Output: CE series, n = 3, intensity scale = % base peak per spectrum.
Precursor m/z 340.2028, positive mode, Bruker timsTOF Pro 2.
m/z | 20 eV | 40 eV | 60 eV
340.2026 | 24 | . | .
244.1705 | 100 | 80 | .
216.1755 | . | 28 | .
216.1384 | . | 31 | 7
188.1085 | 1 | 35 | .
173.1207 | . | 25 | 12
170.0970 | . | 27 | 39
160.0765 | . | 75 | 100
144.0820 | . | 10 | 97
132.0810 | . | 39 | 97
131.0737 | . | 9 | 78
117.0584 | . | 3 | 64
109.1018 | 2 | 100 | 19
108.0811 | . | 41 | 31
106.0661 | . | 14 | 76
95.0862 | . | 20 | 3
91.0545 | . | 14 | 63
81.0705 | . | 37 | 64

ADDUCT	[M+H]+
FORMULA	C20H25N3O2
SMILES	O=c1ncccn1Cc1cccc(NC(=O)C2(CC(C)C)CCC2)c1
